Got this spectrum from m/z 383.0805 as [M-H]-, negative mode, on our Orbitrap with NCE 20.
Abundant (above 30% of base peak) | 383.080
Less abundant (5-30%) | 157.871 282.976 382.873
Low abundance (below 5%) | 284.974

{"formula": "C20H17ClN2O4"}
